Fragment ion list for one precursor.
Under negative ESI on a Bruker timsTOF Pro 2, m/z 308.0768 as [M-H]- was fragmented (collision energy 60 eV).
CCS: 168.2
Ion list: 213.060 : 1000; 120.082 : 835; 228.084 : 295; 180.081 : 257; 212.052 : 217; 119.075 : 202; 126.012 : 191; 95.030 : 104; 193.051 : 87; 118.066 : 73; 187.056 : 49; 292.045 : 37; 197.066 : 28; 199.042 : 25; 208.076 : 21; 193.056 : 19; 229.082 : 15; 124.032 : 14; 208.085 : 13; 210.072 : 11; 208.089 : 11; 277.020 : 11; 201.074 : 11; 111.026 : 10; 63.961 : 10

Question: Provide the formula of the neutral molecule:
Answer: C15H16FNO3S
Question: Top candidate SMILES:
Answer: CCc1ccc(NS(=O)(=O)c2cc(F)ccc2OC)cc1
Question: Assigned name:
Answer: N-(4-ethylphenyl)-5-fluoro-2-methoxybenzene-1-sulfonamide
